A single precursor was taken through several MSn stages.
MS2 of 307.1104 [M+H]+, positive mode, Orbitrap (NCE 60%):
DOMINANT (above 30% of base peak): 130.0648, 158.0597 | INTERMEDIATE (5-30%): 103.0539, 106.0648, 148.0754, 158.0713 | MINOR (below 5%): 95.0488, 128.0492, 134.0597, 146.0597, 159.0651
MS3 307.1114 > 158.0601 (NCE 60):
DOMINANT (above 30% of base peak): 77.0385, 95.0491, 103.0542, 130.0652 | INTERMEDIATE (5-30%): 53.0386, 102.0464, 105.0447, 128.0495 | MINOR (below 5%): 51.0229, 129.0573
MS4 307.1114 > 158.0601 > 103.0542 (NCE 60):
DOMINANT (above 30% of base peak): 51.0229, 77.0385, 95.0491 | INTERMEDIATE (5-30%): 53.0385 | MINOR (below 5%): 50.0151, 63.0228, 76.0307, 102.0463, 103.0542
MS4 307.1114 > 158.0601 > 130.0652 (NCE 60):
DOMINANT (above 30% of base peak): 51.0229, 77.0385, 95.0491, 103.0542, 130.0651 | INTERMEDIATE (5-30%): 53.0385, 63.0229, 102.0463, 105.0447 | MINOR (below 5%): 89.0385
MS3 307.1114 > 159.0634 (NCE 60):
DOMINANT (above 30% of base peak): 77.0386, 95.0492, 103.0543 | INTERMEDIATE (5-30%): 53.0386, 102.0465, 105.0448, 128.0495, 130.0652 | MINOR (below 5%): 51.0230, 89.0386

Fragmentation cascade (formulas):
C15H19N2O3S+ -(C5H11NO2S)-> C10H8NO+ -(C2HNO)-> C8H7+
C15H19N2O3S+ -(C5H11NO2S)-> C10H8NO+ -(CO)-> C9H8N+
FORMULA: C15H18N2O3S
CLASS: Carboxylic acids and derivatives
NAME: EiM08-36790
SMILES: CSCCC(NC(=O)c1ccc2ccn(C)c2c1)C(=O)O
